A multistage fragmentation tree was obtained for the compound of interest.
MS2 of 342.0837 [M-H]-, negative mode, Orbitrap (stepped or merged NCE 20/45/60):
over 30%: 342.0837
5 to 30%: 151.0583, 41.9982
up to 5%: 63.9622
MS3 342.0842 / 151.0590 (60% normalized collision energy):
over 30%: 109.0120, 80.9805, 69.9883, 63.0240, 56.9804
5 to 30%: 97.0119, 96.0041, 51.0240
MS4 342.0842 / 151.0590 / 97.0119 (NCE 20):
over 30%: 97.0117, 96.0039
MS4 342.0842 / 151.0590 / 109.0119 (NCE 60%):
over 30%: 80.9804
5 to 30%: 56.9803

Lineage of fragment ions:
C15H20NO4S2-, minus C6H9NO4S gives C9H11S-, minus C4H6 gives C5H5S-
C15H20NO4S2-, minus C6H9NO4S gives C9H11S-, minus C3H6 gives C6H5S-
1. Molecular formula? C15H21NO4S2
2. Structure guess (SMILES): CC1CCc2sc(C(=O)NS(=O)(=O)CC3CCCO3)cc2C1
